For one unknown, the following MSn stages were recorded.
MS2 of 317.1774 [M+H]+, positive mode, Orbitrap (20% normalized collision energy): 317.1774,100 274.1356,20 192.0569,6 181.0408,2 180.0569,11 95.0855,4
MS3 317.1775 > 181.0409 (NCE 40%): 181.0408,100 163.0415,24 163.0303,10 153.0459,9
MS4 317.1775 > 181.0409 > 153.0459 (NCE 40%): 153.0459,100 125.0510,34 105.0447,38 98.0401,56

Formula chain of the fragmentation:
C17H22FN4O+ -(C6H17FN2)-> C11H5N2O+ -(CO)-> C10H5N2+
Formula: C17H21FN4O
Smiles: N1(C)CCC2(CCCN2C(=O)c2cc(F)cc3[nH]cnc23)CC1
